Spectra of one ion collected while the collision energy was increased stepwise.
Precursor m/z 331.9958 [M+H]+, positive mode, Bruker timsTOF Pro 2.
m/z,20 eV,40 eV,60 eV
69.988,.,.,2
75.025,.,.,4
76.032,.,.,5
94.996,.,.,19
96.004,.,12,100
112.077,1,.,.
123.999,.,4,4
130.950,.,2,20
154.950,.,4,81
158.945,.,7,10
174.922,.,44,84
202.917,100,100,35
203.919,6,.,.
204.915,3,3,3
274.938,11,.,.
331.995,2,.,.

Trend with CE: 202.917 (C6H4BrOS+) dominant early, 96.004 (C5H4S+) dominant late.
1. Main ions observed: 274.938 C9H8BrO3S+, 202.917 C6H4BrOS+, 174.922 C5H4BrS+, 154.950 C6H4Br+, 96.004 C5H4S+, 94.996 C5H3S+
2. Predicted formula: C12H14BrNO3S
3. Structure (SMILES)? O=C(CCS(=O)(=O)c1cccc(Br)c1)NC1CC1
